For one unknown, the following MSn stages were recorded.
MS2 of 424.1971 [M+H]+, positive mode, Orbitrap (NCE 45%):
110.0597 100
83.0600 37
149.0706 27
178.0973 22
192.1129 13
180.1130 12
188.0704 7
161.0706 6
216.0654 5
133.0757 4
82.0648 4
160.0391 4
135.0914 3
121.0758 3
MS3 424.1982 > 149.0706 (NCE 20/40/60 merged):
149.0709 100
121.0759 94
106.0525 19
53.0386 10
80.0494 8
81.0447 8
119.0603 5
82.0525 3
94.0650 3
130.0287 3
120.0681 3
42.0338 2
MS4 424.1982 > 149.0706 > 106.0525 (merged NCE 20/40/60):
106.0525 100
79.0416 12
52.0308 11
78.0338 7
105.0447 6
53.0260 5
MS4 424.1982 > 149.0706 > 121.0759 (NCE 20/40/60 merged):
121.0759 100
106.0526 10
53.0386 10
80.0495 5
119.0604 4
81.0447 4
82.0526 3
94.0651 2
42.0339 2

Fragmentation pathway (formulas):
C22H26N5O4+ -(C14H17N3O3)-> C8H9N2O+ -(C2H3O)-> C6H6N2+
C22H26N5O4+ -(C14H17N3O3)-> C8H9N2O+ -(CO)-> C7H9N2+
1. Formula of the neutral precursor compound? C22H25N5O4
2. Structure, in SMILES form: C1(=O)c2ccccc2C(=O)N1CCCC(=O)NCC1CC(=O)N(C)C1c1nccn1C
